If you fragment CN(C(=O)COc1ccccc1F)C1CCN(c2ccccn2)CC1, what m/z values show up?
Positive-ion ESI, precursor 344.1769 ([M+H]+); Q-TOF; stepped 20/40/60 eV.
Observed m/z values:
   peak_mz     RA (%)      label
================================
   78.0339         15     C5H4N+
  107.0609        100    C6H7N2+
  121.0764          3    C7H9N2+
  133.0767         16
  146.0843          2   C9H10N2+
  159.0923          2
  161.1079         67
  344.1777         40 C19H23FN3O2+
CCS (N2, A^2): 175.8
